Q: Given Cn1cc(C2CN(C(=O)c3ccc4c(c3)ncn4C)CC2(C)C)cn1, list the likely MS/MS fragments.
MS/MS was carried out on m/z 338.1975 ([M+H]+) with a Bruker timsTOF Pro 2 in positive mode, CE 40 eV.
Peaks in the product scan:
159.057 100
95.061 18
131.061 11
338.199 11
188.083 3
CCS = 194.8
